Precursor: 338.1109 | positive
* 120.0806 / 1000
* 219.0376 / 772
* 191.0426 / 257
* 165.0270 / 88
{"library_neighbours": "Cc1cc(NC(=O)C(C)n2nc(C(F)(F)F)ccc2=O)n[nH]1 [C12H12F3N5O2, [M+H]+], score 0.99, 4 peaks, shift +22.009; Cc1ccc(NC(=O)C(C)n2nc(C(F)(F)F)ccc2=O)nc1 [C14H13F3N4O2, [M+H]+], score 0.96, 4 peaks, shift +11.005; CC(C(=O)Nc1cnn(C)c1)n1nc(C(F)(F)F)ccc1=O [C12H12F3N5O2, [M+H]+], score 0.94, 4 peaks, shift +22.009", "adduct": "[M+H]+", "candidate_formulas": "C16H14F3N3O2 (-0.6 ppm), C21H17ClFN (+0.8 ppm), C11H12FN9O3 (-3.2 ppm); 38 CHNOPSFCl formulas within 5 ppm", "formula": "C16H14F3N3O2", "smiles": "CC(C(=O)N1Cc2ccccc2C1)n1nc(C(F)(F)F)ccc1=O", "instrument": "Orbitrap ID-X", "collision_energy": "NCE 20%"}
